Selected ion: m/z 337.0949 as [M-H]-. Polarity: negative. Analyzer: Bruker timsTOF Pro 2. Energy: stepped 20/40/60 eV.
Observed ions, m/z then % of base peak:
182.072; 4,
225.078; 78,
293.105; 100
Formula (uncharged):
C17H14N4O4
Fragment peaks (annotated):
293.105 C16H13N4O2-; 225.078 C12H9N4O-; 182.072 C11H8N3-
Propose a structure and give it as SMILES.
c1(C2CC2)n[nH]c(-c2cccc(NC(=O)c3ccc(C(=O)O)o3)c2)n1
